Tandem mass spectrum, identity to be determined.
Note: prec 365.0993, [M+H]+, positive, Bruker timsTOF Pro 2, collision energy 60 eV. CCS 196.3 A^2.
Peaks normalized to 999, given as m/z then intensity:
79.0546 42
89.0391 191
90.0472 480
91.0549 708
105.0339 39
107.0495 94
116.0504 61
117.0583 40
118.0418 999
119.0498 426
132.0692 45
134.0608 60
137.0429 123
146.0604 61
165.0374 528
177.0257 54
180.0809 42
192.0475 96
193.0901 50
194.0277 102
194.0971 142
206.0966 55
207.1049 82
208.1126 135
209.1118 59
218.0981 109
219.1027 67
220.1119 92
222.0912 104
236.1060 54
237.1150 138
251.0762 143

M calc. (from [M+H]+): 365.0993 - 1.0073 = 364.0920 Da
Accurate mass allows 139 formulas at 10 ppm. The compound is C17H20N2O3S2 (+1.3 ppm, 9 rings plus double bonds).
Reading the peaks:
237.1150 C16H15NO+, loss of CH6NO2S2
208.1126 C15H14N+, loss of C2H7NO3S2
194.0971 C14H12N+, loss of C3H9NO3S2
165.0374 C9H9OS+, loss of C8H12N2O2S
119.0498 C8H7O+, loss of C9H14N2O2S2
118.0418 C8H6O+, loss of C9H15N2O2S2
91.0549 C7H7+, loss of C10H14N2O3S2; benzyl/tropylium
90.0472 C7H6+, loss of C10H15N2O3S2
89.0391 C7H5+, loss of C10H16N2O3S2
Fragments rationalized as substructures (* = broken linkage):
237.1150 *Cc1ccc(C(=O)Nc2cc(*)cc(C)c2C)cc1
165.0374 *C(=O)c1ccc(CSC)cc1
119.0498 *Cc1ccc(C(*)=O)cc1
118.0418 *Cc1ccc(C(*)=O)cc1
The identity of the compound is CSCc1ccc(C(=O)Nc2cc(S(N)(=O)=O)cc(C)c2C)cc1, formula C17H20N2O3S2.
